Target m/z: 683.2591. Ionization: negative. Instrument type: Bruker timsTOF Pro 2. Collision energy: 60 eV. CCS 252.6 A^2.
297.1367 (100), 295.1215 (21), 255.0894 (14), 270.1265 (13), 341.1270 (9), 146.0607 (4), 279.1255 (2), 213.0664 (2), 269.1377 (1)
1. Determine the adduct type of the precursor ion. [2M-H]-
2. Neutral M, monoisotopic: 342.1328
3. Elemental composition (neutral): C17H18N4O4
4. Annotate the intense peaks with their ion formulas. 297.1367 C16H17N4O2-; 295.1215 C16H15N4O2-; 255.0894 C13H11N4O2-
5. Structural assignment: CC(C)(C(=O)O)n1cc(NC(=O)c2ccc3c(c2)CCC(=O)N3)cn1
